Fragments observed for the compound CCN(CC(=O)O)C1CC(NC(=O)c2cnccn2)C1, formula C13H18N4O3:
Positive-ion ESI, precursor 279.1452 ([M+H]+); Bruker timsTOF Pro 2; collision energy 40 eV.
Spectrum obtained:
79.029 100 C4H3N2+
158.072 68 C9H8N3+
107.025 43 C5H3N2O+
159.062 14
176.083 14 C9H10N3O+
131.061 12
156.102 9 C8H14NO2+
82.065 7 C5H8N+
106.040 3 C5H4N3+
97.040 3
149.072 3 C8H9N2O+
CCS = 165.7
